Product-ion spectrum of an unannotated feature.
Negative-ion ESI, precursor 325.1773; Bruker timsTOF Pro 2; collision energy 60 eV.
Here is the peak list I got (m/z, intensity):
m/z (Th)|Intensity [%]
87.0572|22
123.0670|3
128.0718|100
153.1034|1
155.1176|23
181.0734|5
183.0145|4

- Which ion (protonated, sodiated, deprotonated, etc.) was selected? [M-H]-
- What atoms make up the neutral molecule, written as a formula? C16H26N2O5
- Candidate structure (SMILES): C1(C(=O)O)CCCN(C(=O)CN(C)C(=O)C2CCOC(C)C2)C1
